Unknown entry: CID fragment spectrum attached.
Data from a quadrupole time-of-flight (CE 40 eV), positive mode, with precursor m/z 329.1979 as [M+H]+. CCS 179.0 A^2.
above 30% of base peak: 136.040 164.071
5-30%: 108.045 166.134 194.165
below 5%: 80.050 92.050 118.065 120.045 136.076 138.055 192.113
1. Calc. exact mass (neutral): 328.1899
2. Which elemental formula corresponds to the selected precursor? C18H25N4O2+
3. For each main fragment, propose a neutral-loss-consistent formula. 166.134 C9H16N3+; 164.071 C9H10NO2+; 138.055 C7H8NO2+; 136.076 C8H10NO+; 136.040 C7H6NO2+; 120.045 C7H6NO+; 108.045 C6H6NO+
4. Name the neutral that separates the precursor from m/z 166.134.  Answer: C9H9NO2
5. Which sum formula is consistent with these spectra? C18H24N4O2
6. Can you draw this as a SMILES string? c1cc(C)nc(OCC)c1C(=O)N1CCCC(c2nccn2C)C1
